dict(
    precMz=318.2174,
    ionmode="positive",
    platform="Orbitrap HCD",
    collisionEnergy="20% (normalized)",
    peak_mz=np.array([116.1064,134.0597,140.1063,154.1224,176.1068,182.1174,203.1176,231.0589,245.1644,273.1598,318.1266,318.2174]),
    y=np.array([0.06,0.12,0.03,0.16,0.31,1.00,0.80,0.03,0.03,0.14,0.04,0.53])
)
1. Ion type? [M+H]+
2. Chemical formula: C18H27N3O2
3. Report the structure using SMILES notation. CC(C)c1cncc(NC(=O)C2CCC(C(=O)N(C)C)CC2)c1
